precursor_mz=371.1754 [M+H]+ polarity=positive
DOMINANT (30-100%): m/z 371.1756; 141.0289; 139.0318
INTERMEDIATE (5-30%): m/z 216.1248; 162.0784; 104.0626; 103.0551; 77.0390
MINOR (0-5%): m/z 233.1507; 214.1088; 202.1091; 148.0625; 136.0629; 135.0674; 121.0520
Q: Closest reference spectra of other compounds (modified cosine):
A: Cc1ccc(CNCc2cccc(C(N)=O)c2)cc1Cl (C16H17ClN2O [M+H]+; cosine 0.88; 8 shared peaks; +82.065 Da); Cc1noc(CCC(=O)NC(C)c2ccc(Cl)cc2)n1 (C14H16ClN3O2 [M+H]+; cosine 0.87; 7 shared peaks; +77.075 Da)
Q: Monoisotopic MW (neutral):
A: 370.1673
Q: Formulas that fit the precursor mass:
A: C16H23F5N2O2 (+0.4 ppm), C11H21F3N8O3 (-2.0 ppm), C19H23ClN6 (+2.3 ppm); 72 CHNOPSFCl formulas within 10 ppm
Q: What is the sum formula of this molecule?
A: C19H23ClN6
Q: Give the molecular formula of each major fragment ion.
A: 216.1248 C11H14N5+; 139.0318 C8H8Cl+; 104.0626 C8H8+; 103.0551 C8H7+; 77.0390 C6H5+
Q: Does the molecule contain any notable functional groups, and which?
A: secondary amine; benzene ring; piperidine; aryl chloride
Q: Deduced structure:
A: Cc1ccc(CNCC2CCCN(c3nccn4cnnc34)C2)c(Cl)c1
Q: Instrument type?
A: Bruker timsTOF Pro 2
Q: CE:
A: stepped 20/40/60 eV
Q: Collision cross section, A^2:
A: 187.5
